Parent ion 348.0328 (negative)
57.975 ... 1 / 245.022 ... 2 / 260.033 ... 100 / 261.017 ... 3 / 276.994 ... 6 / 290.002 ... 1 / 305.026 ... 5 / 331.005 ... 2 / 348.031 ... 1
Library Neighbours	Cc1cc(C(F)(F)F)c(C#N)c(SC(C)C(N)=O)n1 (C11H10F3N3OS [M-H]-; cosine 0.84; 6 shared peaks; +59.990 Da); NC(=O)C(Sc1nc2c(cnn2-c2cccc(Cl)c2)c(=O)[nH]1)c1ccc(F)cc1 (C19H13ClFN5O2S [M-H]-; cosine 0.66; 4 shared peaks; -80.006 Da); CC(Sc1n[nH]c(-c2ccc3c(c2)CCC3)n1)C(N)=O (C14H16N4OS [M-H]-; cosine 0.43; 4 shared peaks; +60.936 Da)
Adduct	[M-H]-
Candidate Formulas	C14H12ClN5O2S (+0.2 ppm), C14H18Cl2NO3P (-0.2 ppm), C9H7ClF3N9O (-3.8 ppm), C19H8FNO5 (+4.1 ppm); 58 CHNOPSFCl formulas within 5 ppm
Formula	C14H12ClN5O2S
Neutral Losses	CHNO (isocyanic acid) to 305.026
Rdbe	11
Class	Pyrazoles
Name	HS38
Smiles	CC(Sc1nc2c(cnn2-c2cccc(Cl)c2)c(=O)[nH]1)C(N)=O
Instrument	Orbitrap ID-X
Collision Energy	NCE 30%
